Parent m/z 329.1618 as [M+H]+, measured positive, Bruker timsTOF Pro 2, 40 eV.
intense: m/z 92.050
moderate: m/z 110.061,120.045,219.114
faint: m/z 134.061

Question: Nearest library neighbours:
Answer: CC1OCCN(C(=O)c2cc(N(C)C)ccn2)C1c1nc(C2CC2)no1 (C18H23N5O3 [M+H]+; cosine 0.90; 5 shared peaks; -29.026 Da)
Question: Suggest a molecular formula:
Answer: C17H20N4O3
Question: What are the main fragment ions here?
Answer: 219.114 C12H15N2O2+, 120.045 C7H6NO+, 92.050 C6H6N+
Question: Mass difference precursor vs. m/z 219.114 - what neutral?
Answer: C5H6N2O
Question: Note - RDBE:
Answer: 10
Question: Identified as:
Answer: (2R,3S)-3-(3-cyclopropyl-1,2,4-oxadiazol-5-yl)-2-methyl-4-(3-methylpyridine-2-carbonyl)morpholine
Question: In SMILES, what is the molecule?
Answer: N1(C(=O)c2ncccc2C)CCOC(C)C1c1nc(C2CC2)no1
